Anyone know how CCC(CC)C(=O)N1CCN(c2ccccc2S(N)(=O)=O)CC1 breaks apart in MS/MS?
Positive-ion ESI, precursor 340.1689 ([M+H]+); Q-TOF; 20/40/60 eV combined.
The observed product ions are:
71.0858 : 3
99.0811 : 2
109.0115 : 4
124.0223 : 4
136.0225 : 10
148.0228 : 7
150.0380 : 8
159.0932 : 2
162.0382 : 7
168.1393 : 3
178.0330 : 13
179.0650 : 3
189.0485 : 5
190.0567 : 9
207.0599 : 4
225.0708 : 19
242.0966 : 100
340.1696 : 66
Collision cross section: 181.6
